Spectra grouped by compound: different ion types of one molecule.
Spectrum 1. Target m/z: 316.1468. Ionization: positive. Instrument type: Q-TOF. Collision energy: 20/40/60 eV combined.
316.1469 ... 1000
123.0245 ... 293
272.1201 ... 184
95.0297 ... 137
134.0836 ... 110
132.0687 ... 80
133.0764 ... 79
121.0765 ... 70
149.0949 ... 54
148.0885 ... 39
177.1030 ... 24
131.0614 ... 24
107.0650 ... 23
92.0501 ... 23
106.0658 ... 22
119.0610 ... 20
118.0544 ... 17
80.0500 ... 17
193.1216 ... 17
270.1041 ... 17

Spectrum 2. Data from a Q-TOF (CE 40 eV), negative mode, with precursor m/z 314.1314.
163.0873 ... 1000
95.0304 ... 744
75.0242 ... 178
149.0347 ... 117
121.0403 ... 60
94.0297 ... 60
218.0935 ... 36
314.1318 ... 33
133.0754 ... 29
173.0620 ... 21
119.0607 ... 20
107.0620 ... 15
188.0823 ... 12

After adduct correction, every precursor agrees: 315.1395 from 316.1468 as [M+H]+; 315.1387 from 314.1314 as [M-H]-.
Molecular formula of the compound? C17H18FN3O2
Formula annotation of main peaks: from the [M+H]+ precursor, 272.1201 C15H15FN3O+; 134.0836 C8H10N2+; 132.0687 C8H8N2+; 123.0245 C7H4FO+; 95.0297 C6H4F+
Suggested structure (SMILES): O=C(NCc1ccnc(N2CCOCC2)c1)c1cccc(F)c1
